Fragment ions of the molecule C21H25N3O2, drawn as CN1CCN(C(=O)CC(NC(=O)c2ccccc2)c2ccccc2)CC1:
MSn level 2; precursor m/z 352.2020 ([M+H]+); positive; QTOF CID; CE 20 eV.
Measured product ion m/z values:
# intense (above 30% of base peak)
101.108 [C5H13N2+] / 127.087 [C6H11N2O+] / 210.092 [C14H12NO+] / 252.102 [C16H14NO2+] / 352.203 [C21H26N3O2+]
# moderate (5-30%)
105.034 [C7H5O+] / 131.050 [C9H7O+] / 231.150 [C14H19N2O+]
# faint (below 5%)
99.092 [C5H11N2+]
CCS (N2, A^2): 186.5
